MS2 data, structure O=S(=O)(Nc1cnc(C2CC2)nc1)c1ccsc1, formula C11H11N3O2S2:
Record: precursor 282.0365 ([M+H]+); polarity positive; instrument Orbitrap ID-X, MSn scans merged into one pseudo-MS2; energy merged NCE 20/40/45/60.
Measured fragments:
m/z: 282.0369; abundance: 100
m/z: 134.0712; abundance: 89
m/z: 107.0603; abundance: 57
m/z: 135.0788; abundance: 43
m/z: 108.0681; abundance: 30
m/z: 109.0633; abundance: 15
m/z: 80.0494; abundance: 10
m/z: 68.0494; abundance: 9
m/z: 82.0525; abundance: 5
m/z: 53.0386; abundance: 5
m/z: 81.0447; abundance: 4
m/z: 42.0339; abundance: 3
